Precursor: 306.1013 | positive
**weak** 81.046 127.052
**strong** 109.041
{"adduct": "[M+H]+", "candidate_formulas": "C15H16ClN3O2 (+3.0 ppm), C10H16ClF4N3O (+7.3 ppm), C11H20N3O3PS (-7.5 ppm); 48 CHNOPSFCl formulas within 10 ppm", "formula": "C15H16ClN3O2", "smiles": "C1C(Oc2ccccc2Cl)CCN1C(=O)c1cn(C)cn1", "instrument": "Bruker timsTOF Pro 2", "collision_energy": "40 eV", "ccs": "166.4"}
